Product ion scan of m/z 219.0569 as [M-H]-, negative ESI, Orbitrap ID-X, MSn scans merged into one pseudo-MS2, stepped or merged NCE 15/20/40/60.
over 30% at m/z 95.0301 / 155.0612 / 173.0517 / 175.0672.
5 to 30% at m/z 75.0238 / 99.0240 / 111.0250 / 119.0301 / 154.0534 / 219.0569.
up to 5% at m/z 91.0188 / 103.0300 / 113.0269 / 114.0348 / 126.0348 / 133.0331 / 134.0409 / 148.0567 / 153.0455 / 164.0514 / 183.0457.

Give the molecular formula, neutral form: C11H9FN2O2. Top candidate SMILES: Cn1cncc1-c1cc(F)ccc1C(=O)O.
